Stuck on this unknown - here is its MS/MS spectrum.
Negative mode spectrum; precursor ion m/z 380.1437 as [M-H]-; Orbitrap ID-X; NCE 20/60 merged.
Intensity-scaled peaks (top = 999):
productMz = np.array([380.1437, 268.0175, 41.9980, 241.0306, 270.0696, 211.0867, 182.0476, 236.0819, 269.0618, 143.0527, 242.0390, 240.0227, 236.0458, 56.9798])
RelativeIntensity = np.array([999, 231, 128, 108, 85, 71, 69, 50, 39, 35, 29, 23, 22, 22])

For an [M-H]- ion, the uncharged species has mass 380.1437 + 1.0073 = 381.1510 Da.
Neutral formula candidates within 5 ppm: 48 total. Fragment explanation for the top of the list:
C13H19N9O5 +0.2 ppm, 86%
C21H23N3O2S -0.3 ppm, 100%
C12H25FN7O2PS -0.6 ppm, 98%
C11H21F2N9O2S +0.7 ppm, 98%
C14H28F4NO2PS -1.2 ppm, 100%
Coverage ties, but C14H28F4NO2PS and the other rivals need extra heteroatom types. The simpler C21H23N3O2S is right (-0.3 ppm; RDBE 12).
Interpreting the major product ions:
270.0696 C14H12N3OS-, loss of C7H10O
268.0175 C13H6N3O2S-, loss of C8H16
236.0819 C14H10N3O-, loss of C7H12OS
211.0867 C13H11N2O-, loss of C8H11NOS
182.0476 C11H6N2O-, loss of C10H16NOS
41.9980 CNO-, loss of C20H22N2OS; cyanate
Putative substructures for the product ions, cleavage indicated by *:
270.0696 *Nc1ccc2c(c1)Sc1ncccc1C(=O)N2CC
268.0175 *C(=O)Nc1ccc2c(c1)Sc1ncccc1C(=O)N2*
Top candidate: N-(6-ETHYL-5-OXO-5,6-DIHYDROPYRIDO[2,3-B][1,5]BENZOTHIAZEPIN-9-YL)CYCLOHEXANECARBOXAMIDE, C21H23N3O2S, SMILES CCN1C(=O)c2cccnc2Sc2cc(NC(=O)C3CCCCC3)ccc21
